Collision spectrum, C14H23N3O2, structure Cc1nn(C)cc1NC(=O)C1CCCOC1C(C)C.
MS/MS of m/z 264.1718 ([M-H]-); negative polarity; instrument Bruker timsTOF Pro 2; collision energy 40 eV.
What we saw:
95.0244, 0.155 / 110.0722, 0.156 / 122.0354, 1.000 / 136.0515, 0.095 / 164.0837, 0.079 / 206.1289, 0.061 / 234.1608, 0.188 / 264.1690, 0.070
CCS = 169.8
